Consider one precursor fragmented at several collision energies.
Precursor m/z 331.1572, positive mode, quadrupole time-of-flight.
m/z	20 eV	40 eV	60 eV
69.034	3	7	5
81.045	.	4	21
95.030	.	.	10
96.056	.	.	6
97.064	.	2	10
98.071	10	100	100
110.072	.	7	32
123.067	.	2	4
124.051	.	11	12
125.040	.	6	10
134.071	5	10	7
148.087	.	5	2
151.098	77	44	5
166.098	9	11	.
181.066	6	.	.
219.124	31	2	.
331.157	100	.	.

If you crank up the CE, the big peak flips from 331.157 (C17H20FN4O2+) to 98.071 (C4H8N3+).
In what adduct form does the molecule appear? [M+H]+
What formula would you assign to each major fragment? 219.124 C11H15N4O+; 166.098 C8H12N3O+; 151.098 C7H11N4+; 124.051 C5H6N3O+; 98.071 C4H8N3+; 95.030 C6H4F+; 81.045 C4H5N2+
Molecular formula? C17H19FN4O2
What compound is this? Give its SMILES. Cc1cc(NC(=O)CCCOc2cccc(F)c2)n(CCC#N)n1
